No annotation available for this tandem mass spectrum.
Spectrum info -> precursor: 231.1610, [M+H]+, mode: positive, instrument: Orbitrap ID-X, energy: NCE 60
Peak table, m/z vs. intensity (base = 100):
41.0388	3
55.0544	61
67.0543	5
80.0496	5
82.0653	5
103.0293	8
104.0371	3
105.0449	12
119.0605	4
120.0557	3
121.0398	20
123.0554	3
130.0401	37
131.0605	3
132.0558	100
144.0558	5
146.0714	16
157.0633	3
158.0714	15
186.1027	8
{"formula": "C13H18N4", "smiles": "N#Cc1ccc(N2CCC(CCN)CC2)cn1"}
